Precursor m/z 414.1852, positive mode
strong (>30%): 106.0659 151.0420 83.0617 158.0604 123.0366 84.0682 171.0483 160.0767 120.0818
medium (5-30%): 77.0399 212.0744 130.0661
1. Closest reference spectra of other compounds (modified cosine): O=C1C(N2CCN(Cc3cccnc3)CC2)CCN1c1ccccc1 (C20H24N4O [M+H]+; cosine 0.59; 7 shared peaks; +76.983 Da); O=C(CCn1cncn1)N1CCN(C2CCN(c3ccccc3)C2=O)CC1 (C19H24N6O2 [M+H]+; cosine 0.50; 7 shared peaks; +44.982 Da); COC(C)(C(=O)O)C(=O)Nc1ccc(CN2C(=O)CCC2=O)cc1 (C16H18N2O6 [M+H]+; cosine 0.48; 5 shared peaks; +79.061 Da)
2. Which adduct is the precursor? [M+H]+
3. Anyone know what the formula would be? C20H21F2N7O
4. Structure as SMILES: O=C1C(N2CCN(c3ccc4nnc(C(F)F)n4n3)CC2)CCN1c1ccccc1
5. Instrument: Bruker timsTOF Pro 2
6. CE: 60 eV
7. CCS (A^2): 186.4
